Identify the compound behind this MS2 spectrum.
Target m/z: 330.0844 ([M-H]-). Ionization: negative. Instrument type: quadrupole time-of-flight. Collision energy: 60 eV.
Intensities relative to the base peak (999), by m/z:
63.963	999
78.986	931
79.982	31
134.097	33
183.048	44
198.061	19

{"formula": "C14H21NO4S2", "smiles": "CCCc1ccc(S(=O)(=O)NC2(C)CCS(=O)(=O)C2)cc1"}
